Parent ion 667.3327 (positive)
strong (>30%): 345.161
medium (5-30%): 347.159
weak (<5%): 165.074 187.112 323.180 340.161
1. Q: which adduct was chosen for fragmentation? [2M+Na]+
2. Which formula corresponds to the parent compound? C17H26N2O2S
3. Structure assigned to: 1-{1-[4-(ethylsulfanyl)phenyl]ethyl}-3-[(3-hydroxycyclopentyl)methyl]urea
4. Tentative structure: CCSc1ccc(C(C)NC(=O)NCC2CCC(O)C2)cc1
5. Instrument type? Bruker timsTOF Pro 2
6. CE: 20/40/60 eV combined
7. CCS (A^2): 256.5
